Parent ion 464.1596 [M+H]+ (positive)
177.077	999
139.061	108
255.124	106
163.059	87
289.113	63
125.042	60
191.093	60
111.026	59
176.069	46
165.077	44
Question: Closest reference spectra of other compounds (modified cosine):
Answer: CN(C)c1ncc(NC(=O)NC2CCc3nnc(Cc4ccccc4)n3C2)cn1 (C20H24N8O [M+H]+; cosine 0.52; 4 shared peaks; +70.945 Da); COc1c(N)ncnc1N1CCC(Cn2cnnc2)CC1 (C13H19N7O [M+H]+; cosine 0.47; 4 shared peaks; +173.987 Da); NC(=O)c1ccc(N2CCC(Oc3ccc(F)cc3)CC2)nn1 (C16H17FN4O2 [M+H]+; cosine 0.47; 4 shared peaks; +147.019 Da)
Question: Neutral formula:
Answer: C20H25N5O6S
Question: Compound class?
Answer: Organic acids and derivatives > Carboxylic acids and derivatives > Amino acids, peptides, and analogues
Question: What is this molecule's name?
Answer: Pelitrexol
Question: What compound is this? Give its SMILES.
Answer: Cc1cc(C(=O)NC(CCC(=O)O)C(=O)O)sc1CCC1CNc2[nH]c(N)nc(=O)c2C1
Question: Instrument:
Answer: Orbitrap ID-X
Question: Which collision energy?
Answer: NCE 60
